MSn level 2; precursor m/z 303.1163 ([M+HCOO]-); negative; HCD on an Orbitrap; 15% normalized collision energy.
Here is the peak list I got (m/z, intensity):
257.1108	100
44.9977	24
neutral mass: 258.1180
precursor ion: C13H17F2N2O4-
fragments: 257.1108 C12H15F2N2O2-
neutral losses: CH2O2 (formic acid from the adduct) to 257.1108
formula: C12H16F2N2O2
rdbe: 5
groups: amide, primary amine, benzene ring
smiles: Cc1ccc(NC(=O)C(C)N)cc1OCC(F)F
